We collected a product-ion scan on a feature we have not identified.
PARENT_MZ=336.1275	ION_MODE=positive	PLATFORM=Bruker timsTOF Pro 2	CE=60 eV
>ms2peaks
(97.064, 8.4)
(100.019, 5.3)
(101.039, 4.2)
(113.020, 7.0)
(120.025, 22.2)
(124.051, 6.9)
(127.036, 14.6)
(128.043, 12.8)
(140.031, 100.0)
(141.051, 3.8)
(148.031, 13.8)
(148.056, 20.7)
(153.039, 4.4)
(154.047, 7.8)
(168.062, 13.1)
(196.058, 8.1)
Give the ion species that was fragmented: [M+H]+
Formula, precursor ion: C15H16F2N5O2+
Top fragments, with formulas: 148.056 C9H7FN+, 140.031 C7H4F2N+, 120.025 C7H3FN+
Suggest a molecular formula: C15H15F2N5O2
How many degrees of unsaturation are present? 10
Elucidated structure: Cn1nncc1CC(=O)NC1CC(=O)N(c2c(F)cccc2F)C1
